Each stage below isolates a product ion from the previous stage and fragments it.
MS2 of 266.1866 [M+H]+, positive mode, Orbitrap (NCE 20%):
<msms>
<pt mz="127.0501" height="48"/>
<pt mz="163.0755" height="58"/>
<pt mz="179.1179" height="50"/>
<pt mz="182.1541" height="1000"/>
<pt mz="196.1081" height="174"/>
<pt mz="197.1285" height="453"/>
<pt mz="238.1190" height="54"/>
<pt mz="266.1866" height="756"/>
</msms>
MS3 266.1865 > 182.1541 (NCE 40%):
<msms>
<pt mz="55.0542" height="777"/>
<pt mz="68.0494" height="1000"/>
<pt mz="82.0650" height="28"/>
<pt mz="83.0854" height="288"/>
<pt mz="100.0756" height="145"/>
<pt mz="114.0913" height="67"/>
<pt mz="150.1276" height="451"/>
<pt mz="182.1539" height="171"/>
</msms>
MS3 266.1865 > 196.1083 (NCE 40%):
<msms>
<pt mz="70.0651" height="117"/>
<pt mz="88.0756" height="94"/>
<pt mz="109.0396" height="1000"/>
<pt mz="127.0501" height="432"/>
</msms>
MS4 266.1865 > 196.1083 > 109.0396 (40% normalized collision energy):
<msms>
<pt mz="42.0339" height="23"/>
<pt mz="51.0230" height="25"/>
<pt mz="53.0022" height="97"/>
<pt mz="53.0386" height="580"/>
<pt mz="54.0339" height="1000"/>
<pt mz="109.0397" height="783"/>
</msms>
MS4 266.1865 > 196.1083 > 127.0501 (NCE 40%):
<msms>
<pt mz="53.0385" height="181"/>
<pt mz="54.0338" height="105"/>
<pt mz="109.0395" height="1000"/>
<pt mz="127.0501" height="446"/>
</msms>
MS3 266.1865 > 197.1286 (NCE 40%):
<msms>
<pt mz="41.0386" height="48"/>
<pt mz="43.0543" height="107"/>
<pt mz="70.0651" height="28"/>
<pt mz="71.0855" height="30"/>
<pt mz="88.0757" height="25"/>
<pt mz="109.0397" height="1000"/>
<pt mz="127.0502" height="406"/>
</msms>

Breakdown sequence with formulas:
C14H24N3O2+ -(C5H10)-> C9H14N3O2+ -(C4H9NO)-> C5H5N2O+
- Based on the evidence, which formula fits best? C14H23N3O2
- What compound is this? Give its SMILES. CCC(CC)n1nc(C(=O)N2CC(C)(O)C2)cc1C
